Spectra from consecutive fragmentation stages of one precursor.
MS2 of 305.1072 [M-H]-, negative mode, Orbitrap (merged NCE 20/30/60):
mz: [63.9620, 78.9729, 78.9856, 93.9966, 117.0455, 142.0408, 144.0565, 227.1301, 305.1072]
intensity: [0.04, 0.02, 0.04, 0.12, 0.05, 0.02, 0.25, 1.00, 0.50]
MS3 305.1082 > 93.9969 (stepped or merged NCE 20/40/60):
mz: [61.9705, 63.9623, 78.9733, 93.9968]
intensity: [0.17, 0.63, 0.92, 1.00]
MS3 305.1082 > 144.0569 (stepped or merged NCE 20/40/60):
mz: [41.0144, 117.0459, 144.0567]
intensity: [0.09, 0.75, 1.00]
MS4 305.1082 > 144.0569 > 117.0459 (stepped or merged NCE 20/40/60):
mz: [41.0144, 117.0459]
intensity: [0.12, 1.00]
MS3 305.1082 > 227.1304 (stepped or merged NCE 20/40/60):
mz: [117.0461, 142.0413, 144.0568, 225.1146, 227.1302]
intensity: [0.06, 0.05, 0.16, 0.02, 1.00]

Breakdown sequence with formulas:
C14H17N4O2S- -(C13H13N3)-> CH4NO2S-
C14H17N4O2S- -(C6H11NO2S)-> C8H6N3- -(CHN)-> C7H5N2-
C14H17N4O2S- -(CH2O2S)-> C13H15N4-
Question: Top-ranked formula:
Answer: C14H18N4O2S
Question: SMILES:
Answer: CS(=O)(=O)N1CCC(CNc2ncnc3ccccc23)C1
